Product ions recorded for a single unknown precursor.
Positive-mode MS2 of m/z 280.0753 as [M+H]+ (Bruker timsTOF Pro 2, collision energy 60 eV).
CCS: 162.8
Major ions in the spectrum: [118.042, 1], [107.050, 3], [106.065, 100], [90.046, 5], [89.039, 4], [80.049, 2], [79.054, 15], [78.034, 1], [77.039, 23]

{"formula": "C12H13N3O3S", "groups": "amide; benzene ring; imidazole", "smiles": "CS(=O)(=O)c1nccn1Cc1ccc(C(N)=O)cc1"}
